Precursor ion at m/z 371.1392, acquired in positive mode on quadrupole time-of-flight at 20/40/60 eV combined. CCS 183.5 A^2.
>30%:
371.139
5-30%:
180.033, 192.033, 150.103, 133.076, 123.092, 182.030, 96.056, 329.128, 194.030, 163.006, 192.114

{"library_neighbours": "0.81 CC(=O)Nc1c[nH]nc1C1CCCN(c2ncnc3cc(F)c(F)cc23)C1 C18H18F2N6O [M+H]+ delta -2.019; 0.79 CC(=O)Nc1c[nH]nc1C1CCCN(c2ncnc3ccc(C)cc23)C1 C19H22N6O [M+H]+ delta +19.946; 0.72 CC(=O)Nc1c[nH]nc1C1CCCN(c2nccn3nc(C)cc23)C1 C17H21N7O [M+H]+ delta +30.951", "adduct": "[M+H]+", "candidate_formulas": "C15H28ClFN2OS2 (+1.0 ppm), C16H28Cl2O5 (+1.5 ppm), C18H21F3N2OS (-2.0 ppm), C18H19ClN6O (+2.8 ppm), C19H24ClFO4 (-7.5 ppm); 104 CHNOPSFCl formulas within 10 ppm", "formula": "C18H19ClN6O", "smiles": "CC(=O)Nc1c[nH]nc1C1CCCN(c2ncnc3cc(Cl)ccc23)C1"}
